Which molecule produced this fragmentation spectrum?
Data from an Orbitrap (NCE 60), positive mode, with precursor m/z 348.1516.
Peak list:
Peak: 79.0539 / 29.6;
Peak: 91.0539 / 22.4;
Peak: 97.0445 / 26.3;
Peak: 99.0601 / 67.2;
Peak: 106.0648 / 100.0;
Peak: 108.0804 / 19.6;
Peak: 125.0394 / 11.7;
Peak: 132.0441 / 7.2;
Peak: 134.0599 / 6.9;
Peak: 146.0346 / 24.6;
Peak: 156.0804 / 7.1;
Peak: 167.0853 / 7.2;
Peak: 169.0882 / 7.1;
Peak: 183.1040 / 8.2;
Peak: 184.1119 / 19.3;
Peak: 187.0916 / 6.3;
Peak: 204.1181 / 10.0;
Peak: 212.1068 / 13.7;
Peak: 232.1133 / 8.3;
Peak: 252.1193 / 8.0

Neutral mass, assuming [M+H]+: 348.1516 - 1.0073 = 347.1443 Da.
Formula: C18H19F2N3O2, -0.6 ppm, RDBE 10 (one of 32 candidates at 5 ppm).
Major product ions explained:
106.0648 C7H8N+, loss of C11H12F2N2O2
99.0601 C6H8F+, loss of C12H12FN3O2
97.0445 C6H6F+, loss of C12H14FN3O2
91.0539 C7H7+, loss of C11H13F2N3O2; benzyl/tropylium
79.0539 C6H7+, loss of C12H13F2N3O2
The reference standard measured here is 3,3-difluoro-N-{3-[(2-oxo-1,2-dihydropyrimidin-1-yl)methyl]phenyl}cyclohexane-1-carboxamide, C18H19F2N3O2, n1(Cc2cccc(NC(=O)C3CCCC(F)(F)C3)c2)cccnc1=O.
